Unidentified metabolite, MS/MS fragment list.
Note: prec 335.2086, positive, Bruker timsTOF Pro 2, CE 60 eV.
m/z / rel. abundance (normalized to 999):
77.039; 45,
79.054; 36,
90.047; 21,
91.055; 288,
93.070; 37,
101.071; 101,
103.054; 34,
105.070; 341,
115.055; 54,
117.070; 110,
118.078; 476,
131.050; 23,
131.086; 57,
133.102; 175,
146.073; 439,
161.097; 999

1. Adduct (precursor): [M+H]+
2. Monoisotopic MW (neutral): 334.2005
3. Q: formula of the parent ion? C17H27N4O3+
4. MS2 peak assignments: 161.097 C11H13O+, 133.102 C10H13+, 118.078 C9H10+, 117.070 C9H9+, 101.071 C4H9N2O+
5. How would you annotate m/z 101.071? C4H9N2O+
6. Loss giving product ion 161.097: C6H14N4O2
7. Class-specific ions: 77.039 = phenyl
8. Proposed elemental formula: C17H26N4O3
9. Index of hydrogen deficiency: 7
10. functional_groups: amide, urea, benzene ring
11. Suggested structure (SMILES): CNC(=O)NCCNC(=O)CNC(=O)c1ccc(C(C)(C)C)cc1
